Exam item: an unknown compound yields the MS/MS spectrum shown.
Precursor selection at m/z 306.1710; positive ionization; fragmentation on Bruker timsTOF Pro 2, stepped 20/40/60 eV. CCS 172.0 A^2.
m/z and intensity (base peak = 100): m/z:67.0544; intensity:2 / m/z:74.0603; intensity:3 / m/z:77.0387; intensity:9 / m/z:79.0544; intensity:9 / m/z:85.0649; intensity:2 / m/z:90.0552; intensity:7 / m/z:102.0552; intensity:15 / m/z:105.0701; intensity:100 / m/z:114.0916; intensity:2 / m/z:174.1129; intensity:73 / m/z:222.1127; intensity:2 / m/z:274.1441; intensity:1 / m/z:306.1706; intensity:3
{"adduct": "[M+H]+", "formula": "C17H23NO4", "smiles": "COC(=O)CN(C(=O)Cc1ccccc1C)C1CCOCC1"}
